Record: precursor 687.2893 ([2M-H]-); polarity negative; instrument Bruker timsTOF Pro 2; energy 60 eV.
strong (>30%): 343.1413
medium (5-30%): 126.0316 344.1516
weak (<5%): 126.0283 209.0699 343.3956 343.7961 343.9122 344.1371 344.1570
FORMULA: C17H20N4O4
SMILES: Cc1ccccc1C1CN(C(=O)c2n[nH]c(C)c2[N+](=O)[O-])C(C)CO1
